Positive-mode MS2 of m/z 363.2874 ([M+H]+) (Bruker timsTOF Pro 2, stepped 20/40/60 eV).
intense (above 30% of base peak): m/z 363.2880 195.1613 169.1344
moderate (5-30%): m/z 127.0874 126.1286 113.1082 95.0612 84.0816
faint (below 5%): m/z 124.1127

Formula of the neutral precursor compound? C19H34N6O. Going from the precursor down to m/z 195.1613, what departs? C9H16N2O. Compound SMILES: CC(C)N1CCC(NC(=O)N2CCCN(Cc3nccn3C)CC2)CC1.
